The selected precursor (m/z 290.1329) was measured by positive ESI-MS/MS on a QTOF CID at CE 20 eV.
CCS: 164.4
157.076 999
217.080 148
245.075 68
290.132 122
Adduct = [M+H]+
Neutral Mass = 289.1249
Candidate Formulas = C9H18F3N3O4 (+2.4 ppm), C15H19N3OS (+2.6 ppm), C20H16FN (-3.6 ppm), C9H21F2N3O3S (-5.3 ppm), C8H16FN9S (+7.9 ppm); 26 CHNOPSFCl formulas within 10 ppm
Formula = C15H19N3OS
Precursor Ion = C15H20N3OS+
Fragments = 245.075 C13H13N2OS+; 217.080 C12H13N2S+; 157.076 C10H9N2+
Neutral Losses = C2H7N (dimethylamine or ethylamine) to 245.075
Rdbe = 8
Smiles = CC(SCc1ccn(-c2ccccc2)n1)C(=O)N(C)C
